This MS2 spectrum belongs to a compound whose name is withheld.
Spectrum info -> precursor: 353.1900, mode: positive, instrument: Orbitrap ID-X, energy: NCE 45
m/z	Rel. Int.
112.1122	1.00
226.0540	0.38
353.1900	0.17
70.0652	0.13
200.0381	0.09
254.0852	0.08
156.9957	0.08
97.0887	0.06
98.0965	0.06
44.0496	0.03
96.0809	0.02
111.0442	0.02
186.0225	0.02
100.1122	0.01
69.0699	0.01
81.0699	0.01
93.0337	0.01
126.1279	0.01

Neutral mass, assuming [M+H]+: 353.1900 - 1.0073 = 352.1827 Da.
Taking C18H28N2O3S from the 25 candidates at 5 ppm (+1.9 ppm error, RDBE 6).
The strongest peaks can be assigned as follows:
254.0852 C12H16NO3S+, loss of C6H13N
226.0540 C10H12NO3S+, loss of C8H17N
200.0381 C8H10NO3S+, loss of C10H19N
156.9957 C6H5O3S+, loss of C12H24N2
112.1122 C7H14N+, loss of C11H15NO3S
97.0887 C6H11N+, loss of C12H18NO3S
70.0652 C4H8N+, loss of C14H21NO3S; pyrrolinium (proline/pyrrolidine immonium)
Explained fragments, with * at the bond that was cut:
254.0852 *CCC1CCCN1S(=O)(=O)c1cccc(O)c1
226.0540 *C1CCCN1S(=O)(=O)c1cccc(O)c1
200.0381 *CCN(*)S(=O)(=O)c1cccc(O)c1
156.9957 *S(=O)(=O)c1cccc(O)c1
We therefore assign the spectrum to CC1CCN(CCC2CCCN2S(=O)(=O)c2cccc(O)c2)CC1, a compound of formula C18H28N2O3S.
FYI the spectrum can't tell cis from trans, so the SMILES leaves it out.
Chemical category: Benzenoids > Benzene and substituted derivatives > Benzenesulfonamides
